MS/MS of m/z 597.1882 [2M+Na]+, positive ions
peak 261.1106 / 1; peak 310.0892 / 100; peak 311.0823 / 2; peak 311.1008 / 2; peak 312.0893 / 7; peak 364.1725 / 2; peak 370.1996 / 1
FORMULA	C13H18FNO3S
INSTRUMENT	Bruker timsTOF Pro 2
COLLISION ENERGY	stepped 20/40/60 eV
CCS	236.4
